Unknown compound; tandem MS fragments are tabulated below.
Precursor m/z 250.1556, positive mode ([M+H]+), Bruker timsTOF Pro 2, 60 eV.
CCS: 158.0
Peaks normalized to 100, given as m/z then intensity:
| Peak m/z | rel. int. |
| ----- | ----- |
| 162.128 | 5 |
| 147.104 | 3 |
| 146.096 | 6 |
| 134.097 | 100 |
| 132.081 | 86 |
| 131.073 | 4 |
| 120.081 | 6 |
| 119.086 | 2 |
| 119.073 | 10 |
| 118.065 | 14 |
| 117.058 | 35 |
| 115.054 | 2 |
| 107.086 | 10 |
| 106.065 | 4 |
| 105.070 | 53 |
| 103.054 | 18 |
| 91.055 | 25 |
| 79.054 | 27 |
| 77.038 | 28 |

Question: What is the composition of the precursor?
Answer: C13H20N3O2+
Question: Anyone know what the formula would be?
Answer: C13H19N3O2
Question: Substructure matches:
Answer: amide, aniline nitrogen, urea, benzene ring
Question: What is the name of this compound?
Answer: {2-[(2,4-dimethylphenyl)(ethyl)amino]acetyl}urea
Question: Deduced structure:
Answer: c1c(C)ccc(N(CC)CC(=O)NC(N)=O)c1C
